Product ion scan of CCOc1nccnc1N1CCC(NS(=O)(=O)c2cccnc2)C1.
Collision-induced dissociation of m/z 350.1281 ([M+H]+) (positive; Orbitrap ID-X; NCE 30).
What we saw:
109.0519 11
124.0501 7 C5H6N3O+
152.0815 6 C7H10N3O+
162.0659 15 C8H8N3O+
163.0738 14 C8H9N3O+
164.0816 44 C8H10N3O+
190.0974 17 C10H12N3O+
191.1053 7 C10H13N3O+
192.1129 20 C10H14N3O+
322.0970 100 C13H16N5O3S+
350.1280 78 C15H20N5O3S+
